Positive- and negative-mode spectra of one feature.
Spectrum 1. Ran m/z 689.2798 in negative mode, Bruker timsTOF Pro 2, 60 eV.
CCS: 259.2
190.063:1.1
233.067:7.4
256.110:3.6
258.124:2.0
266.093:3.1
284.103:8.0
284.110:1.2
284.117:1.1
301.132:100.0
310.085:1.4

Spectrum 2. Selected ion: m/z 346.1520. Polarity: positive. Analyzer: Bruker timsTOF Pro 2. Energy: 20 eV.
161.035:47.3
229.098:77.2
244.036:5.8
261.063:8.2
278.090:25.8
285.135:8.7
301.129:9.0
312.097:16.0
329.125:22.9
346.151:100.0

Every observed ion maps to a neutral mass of 345.1435 from 689.2798 as [2M-H]-; 345.1447 from 346.1520 as [M+H]+.
FORMULA: C16H19N5O4
FRAGMENTS: from the [M+H]+ precursor, 329.125 C16H17N4O4+; 312.097 C16H14N3O4+; 278.090 C11H12N5O4+; 229.098 C13H13N2O2+; 161.035 C8H5N2O2+
SMILES: NC(=O)C(NC(=O)c1ccc2c(c1)[nH]c(=O)n2C1CCCC1)C(N)=O
